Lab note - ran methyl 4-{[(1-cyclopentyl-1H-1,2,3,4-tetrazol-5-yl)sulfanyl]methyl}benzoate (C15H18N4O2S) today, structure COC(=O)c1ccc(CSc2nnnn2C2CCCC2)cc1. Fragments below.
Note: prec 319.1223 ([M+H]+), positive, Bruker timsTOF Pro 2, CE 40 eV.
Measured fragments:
mass	rel_int	Ion
149.060	999	C9H9O2+
149.006	205	C8H5OS+
121.065	975	C8H9O+
121.011	32	C7H5S+
118.042	52
91.055	40	C7H7+
90.046	22	C7H6+
77.038	28	C6H5+
